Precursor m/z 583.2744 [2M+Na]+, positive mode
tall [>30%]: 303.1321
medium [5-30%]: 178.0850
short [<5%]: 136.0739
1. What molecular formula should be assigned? C14H20N2O4
2. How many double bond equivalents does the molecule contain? 6
3. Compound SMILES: Cn1cccc1C(=O)N(CCC(=O)O)CC1CCCO1
4. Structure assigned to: 3-[1-(1-methyl-1H-pyrrol-2-yl)-N-[(oxolan-2-yl)methyl]formamido]propanoic acid
5. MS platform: Bruker timsTOF Pro 2
6. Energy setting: 40 eV
7. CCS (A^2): 232.5
